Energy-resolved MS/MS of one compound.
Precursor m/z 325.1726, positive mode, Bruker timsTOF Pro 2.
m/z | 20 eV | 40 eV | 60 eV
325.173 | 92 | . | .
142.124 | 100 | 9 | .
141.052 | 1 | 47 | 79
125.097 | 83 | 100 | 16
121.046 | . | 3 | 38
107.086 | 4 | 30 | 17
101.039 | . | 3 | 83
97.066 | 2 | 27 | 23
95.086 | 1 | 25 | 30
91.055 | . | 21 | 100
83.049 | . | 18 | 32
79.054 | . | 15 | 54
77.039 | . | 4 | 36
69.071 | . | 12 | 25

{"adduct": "[M+H]+", "fragments": "142.124 C8H16NO+, 141.052 C8H7F2+, 125.097 C8H13O+, 97.066 C6H9O+, 95.086 C7H11+, 83.049 C5H7O+, 79.054 C6H7+, 77.039 C6H5+", "formula": "C17H22F2N2O2", "smiles": "CC1(C)C(NC(=O)NCCc2cccc(F)c2F)C2CCOC21"}
